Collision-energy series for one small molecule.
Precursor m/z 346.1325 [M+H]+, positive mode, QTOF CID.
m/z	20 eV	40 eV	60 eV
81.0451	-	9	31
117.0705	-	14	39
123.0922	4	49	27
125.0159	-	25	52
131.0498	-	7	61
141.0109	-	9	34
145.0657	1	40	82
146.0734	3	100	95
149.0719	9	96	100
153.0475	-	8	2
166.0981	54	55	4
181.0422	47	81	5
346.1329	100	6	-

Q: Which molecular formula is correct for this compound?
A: C18H20ClN3O2
Q: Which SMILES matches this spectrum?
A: C1CCOc2c(Cl)cccc2C1NC(=O)c1cnn2c1CCCC2
